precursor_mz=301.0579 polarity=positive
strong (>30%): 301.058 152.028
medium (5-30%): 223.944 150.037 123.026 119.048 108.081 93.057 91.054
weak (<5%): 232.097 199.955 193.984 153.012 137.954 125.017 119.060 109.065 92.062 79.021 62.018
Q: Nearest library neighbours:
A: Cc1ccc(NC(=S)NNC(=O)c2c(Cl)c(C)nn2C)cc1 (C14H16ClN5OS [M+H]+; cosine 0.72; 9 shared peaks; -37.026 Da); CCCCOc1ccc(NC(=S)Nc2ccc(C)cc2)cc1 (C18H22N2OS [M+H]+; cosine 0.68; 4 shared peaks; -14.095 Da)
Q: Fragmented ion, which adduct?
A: [M+H]+
Q: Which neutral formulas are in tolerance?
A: C7H14Cl2N6O3 (+0.6 ppm), C14H12N4S2 (+1.0 ppm), C7H13ClF4N2O4 (+2.1 ppm), C11H10F2N4O2S (+4.6 ppm); 29 CHNOPSFCl formulas within 5 ppm
Q: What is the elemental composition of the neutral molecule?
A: C14H12N4S2
Q: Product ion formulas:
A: 193.984 C7H4N3S2+; 152.028 C6H6N3S+; 150.037 C8H8NS+; 108.081 C7H10N+; 93.057 C6H7N+; 92.062 C7H8+; 91.054 C7H7+
Q: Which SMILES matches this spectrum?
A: Cc1ccc(NC(=S)Nc2ccc3nsnc3c2)cc1
Q: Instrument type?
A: Orbitrap ID-X
Q: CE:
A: merged NCE 20/30/60
